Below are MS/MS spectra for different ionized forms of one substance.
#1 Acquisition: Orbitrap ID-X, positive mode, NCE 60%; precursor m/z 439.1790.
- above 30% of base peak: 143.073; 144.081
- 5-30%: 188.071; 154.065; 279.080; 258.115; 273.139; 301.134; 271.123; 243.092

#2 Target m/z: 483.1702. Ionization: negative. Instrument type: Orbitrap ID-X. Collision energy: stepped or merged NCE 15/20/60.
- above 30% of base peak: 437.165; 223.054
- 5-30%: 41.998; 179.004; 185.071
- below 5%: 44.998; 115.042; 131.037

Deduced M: 438.1717 from 439.1790 as [M+H]+; 438.1720 from 483.1702 as [M+HCOO]-.
Formula	C23H26N4O3S
Fragments	from the [M+H]+ precursor, 301.134 C20H17N2O+; 279.080 C13H15N2O3S+; 154.065 C11H8N+; 144.081 C10H10N+; 143.073 C10H9N+
Smiles	CCn1c(C(=O)NCCc2c[nH]c3ccccc23)cc2cc(S(=O)(=O)N(C)C)ccc21
Name	5-(DIMETHYLSULFAMOYL)-1-ETHYL-N-[2-(1H-INDOL-3-YL)ETHYL]-1H-INDOLE-2-CARBOXAMIDE
